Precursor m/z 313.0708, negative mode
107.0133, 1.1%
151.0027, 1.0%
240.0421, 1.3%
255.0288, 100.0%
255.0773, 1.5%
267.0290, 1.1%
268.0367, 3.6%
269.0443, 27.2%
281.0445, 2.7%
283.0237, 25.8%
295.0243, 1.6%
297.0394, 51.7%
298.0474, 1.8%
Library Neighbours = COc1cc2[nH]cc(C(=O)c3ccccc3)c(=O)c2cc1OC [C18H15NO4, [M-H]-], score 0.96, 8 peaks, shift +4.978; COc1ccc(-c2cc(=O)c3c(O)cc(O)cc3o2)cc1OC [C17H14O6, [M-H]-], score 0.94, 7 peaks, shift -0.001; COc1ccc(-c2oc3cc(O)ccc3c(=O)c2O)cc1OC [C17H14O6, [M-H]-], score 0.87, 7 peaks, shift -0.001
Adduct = [M-H]-
Neutral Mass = 314.0790
Formula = C17H14O6
Rdbe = 11
Class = Phenylpropanoids and polyketides / Flavonoids
Np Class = Shikimates and Phenylpropanoids; Flavonoids; Flavones
Smiles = COc1cc(O)c2c(=O)cc(-c3ccc(O)c(OC)c3)oc2c1
Name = Velutin
Reported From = Lethedon tannensis, Artemisia gmelinii and others
Instrument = Orbitrap ID-X
Collision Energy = NCE 60%
